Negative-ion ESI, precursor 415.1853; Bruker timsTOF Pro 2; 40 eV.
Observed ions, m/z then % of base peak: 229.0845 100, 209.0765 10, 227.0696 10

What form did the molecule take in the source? [M+HCOO]-. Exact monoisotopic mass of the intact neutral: 370.1868. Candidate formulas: C19H25F3N2O2 (+0.8 ppm), C17H24F6N2 (+7.4 ppm), C18H33Cl2FO2 (+7.9 ppm); 60 CHNOPSFCl formulas within 10 ppm. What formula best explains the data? C19H25F3N2O2. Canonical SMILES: c1ccc(C2(CNC(=O)NC(C)C3CC3)CCOCC2)cc1C(F)(F)F.
